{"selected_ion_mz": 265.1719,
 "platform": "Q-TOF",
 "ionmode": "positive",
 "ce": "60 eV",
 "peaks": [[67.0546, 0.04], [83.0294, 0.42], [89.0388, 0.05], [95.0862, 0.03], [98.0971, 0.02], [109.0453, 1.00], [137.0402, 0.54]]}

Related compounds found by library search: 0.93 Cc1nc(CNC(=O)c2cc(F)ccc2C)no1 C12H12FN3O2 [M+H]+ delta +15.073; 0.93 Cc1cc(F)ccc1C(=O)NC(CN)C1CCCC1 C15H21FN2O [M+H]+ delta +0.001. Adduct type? [M+H]+. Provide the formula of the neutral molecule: C15H21FN2O. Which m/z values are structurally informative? 109.0453 = fluorobenzyl. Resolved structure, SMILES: Cc1ccc(F)c(C(=O)N2CCCC(C)C2CN)c1.
